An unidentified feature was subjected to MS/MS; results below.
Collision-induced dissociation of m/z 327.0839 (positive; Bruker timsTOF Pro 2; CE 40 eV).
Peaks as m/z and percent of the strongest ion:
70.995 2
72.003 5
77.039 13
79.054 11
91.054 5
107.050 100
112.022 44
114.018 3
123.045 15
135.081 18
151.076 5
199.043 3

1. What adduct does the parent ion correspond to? [M+H]+
2. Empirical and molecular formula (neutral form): C14H18N2O3S2
3. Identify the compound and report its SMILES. CCOc1ccc(S(=O)(=O)NCc2nc(C)cs2)c(C)c1
4. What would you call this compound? 4-ethoxy-2-methyl-N-[(4-methyl-1,3-thiazol-2-yl)methyl]benzene-1-sulfonamide
